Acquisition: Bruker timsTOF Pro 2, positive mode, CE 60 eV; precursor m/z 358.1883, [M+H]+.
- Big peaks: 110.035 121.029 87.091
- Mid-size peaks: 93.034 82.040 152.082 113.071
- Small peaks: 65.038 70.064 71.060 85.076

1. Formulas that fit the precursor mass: C18H23N5O3 (+2.6 ppm), C14H31NO7S (-3.1 ppm), C11H28FN7OS2 (+8.2 ppm); 43 CHNOPSFCl formulas within 10 ppm
2. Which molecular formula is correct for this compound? C18H23N5O3
3. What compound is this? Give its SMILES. CC(C)n1ccc(NC(=O)N2CCN(C(=O)c3ccccc3O)CC2)n1
